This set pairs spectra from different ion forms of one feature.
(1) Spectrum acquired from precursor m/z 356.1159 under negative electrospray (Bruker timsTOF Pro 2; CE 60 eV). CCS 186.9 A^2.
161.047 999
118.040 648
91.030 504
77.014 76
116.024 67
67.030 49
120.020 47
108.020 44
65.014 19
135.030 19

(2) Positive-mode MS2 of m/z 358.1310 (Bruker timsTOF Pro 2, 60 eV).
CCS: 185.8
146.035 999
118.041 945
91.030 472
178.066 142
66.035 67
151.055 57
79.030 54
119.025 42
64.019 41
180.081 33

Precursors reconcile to 357.1232 from 356.1159 as [M-H]-, 357.1237 from 358.1310 as [M+H]+.
{"formula": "C20H15N5O2", "fragments": "from the [M+H]+ precursor, 180.081 C13H10N+, 178.066 C13H8N+, 151.055 C12H7+, 146.035 C7H4N3O+, 118.041 C6H4N3+", "smiles": "c1(C(=O)Nc2ccccc2-c2ccccc2)ccnc2c(C(N)=O)cnn12", "name": "N7-{[1,1'-biphenyl]-2-yl}pyrazolo[1,5-a]pyrimidine-3,7-dicarboxamide"}
